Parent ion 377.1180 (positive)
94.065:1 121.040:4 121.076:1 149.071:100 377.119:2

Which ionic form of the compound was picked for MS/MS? [M+H]+. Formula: C18H18ClFN4O2. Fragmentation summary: 149.071 C8H9N2O+, 121.040 C6H5N2O+. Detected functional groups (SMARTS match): amide; lactam; benzene ring; pyrazole; aryl fluoride; aryl chloride. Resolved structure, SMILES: n1cc(C(=O)NC2CCN(c3ccc(F)c(Cl)c3)C2=O)c2n1CCCC2. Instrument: Bruker timsTOF Pro 2. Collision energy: 20/40/60 eV combined. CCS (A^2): 193.5.
